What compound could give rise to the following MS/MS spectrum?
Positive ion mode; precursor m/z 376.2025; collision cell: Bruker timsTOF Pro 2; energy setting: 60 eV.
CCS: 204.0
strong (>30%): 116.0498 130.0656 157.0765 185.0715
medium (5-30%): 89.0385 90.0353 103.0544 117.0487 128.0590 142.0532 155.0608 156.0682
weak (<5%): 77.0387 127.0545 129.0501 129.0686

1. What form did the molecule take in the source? [M+H]+
2. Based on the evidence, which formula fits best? C23H25N3O2
3. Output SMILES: Cc1ccc(OC2CCN(C(=O)c3ccc(-n4ccc(C)n4)cc3)CC2)cc1
4. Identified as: 1-[4-(3-methyl-1H-pyrazol-1-yl)benzoyl]-4-(4-methylphenoxy)piperidine
